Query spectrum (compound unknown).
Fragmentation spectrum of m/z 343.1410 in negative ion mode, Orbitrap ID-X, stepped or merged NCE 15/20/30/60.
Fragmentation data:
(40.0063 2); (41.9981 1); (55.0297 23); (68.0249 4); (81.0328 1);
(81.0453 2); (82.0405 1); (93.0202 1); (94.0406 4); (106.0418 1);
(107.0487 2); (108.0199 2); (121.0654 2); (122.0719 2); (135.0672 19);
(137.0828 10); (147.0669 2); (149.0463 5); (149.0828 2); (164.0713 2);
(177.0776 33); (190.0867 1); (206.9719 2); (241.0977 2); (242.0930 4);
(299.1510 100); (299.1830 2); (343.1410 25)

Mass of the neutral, [M-H]- basis: 343.1410 + 1.0073 = 344.1483 Da
Tolerance 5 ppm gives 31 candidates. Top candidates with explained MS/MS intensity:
C17H20N4O4 -0.5 ppm, 99%
C12H21ClN8O2 +2.0 ppm, 99%
C11H21N8O3P +2.5 ppm, 99%
Tie-break: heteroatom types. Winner C17H20N4O4 (-0.5 ppm, RDBE 10); runner-up C12H21ClN8O2 needs more element kinds.
MS2 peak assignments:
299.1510 C16H19N4O2-, loss of carbon dioxide (CO2)
177.0776 C8H9N4O-, loss of C9H10O3
149.0463 C6H5N4O-, loss of C11H14O3
137.0828 C6H9N4-, loss of C11H10O4
135.0672 C6H7N4-, loss of C11H12O4
Portions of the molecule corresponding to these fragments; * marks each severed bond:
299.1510 *c1cc(C(=O)N2CCCC2c2nncn2C)c(C)cc1OC
177.0776 *C(=O)N1CCCC1c1nncn1C
137.0828 *N1CCCC1c1nncn1*
135.0672 *N1CCCC1c1nncn1*
What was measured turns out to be COc1cc(C)c(C(=O)N2CCCC2c2nncn2C)cc1C(=O)O, i.e. C17H20N4O4.
